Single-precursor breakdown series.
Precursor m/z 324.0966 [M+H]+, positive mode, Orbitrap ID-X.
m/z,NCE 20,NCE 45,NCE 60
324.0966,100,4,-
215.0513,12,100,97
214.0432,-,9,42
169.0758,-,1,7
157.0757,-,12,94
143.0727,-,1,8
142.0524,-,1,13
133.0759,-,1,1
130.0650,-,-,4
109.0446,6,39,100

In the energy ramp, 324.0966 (C18H15FN3S+) starts as the base peak and 109.0446 (C7H6F+) ends as it.
Fragment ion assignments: 215.0513 C11H9N3S+, 214.0432 C11H8N3S+, 109.0446 C7H6F+. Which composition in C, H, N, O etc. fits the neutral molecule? C18H14FN3S. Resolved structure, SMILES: Cc1cc2nnc(SCc3ccccc3F)n2c2ccccc12.
